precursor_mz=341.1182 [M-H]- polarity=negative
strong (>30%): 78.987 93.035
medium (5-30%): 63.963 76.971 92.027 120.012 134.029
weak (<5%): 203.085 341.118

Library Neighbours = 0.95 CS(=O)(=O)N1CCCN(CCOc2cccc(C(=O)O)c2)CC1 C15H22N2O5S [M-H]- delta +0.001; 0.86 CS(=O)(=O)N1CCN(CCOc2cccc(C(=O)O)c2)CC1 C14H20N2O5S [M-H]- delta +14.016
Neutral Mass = 342.1249
Formula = C15H22N2O5S
Fragments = 134.029 C4H8NO2S-, 120.012 C3H6NO2S-, 93.035 C6H5O-, 92.027 C6H4O-, 78.987 CH3O2S-, 76.971 CHO2S-, 63.963 O2S-
Groups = carboxylic acid; tertiary amine; sulfonamide; benzene ring; piperazine
Smiles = CC1CN(CCOc2cccc(C(=O)O)c2)CCN1S(C)(=O)=O
Instrument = Bruker timsTOF Pro 2
Collision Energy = 40 eV
Ccs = 175.1
